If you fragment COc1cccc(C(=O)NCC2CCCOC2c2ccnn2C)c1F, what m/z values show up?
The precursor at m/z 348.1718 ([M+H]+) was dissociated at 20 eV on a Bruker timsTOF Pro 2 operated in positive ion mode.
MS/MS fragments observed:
167.119: 100, 179.118: 62, 348.172: 54, 153.035: 13, 182.062: 3, 97.066: 2
Ion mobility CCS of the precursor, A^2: 180.9
